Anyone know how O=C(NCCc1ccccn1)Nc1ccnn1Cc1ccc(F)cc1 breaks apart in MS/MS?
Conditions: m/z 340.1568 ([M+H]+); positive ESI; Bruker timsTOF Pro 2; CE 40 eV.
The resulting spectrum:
78.035:2  94.065:7  106.065:64  109.045:100  123.092:15  149.071:15
Ion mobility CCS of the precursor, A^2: 172.0
